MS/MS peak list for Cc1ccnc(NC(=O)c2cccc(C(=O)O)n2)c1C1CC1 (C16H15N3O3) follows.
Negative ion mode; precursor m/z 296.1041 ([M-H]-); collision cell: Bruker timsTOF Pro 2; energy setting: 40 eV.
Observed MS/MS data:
76.0189   12; 78.0342   56; 105.0207   32; 131.0613   60; 143.0611   15; 145.0401   22; 145.0770   43; 147.0928   100; 173.0712   44; 225.1043   10; 234.1063   8; 252.1134   16
